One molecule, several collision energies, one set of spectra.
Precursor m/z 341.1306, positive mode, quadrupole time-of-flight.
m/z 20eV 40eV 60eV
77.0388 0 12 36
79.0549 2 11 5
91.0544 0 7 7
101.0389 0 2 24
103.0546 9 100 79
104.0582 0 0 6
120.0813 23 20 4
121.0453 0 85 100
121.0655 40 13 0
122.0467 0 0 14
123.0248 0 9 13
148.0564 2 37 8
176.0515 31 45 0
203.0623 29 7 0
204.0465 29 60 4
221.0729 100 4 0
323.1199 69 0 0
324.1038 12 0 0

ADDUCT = [M+H]+
FORMULA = C19H17FN2O3
SMILES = O=C(Cc1coc(-c2ccc(F)cc2)n1)NC(CO)c1ccccc1
NAME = 2-[2-(4-fluorophenyl)-1,3-oxazol-4-yl]-N-(2-hydroxy-1-phenylethyl)acetamide
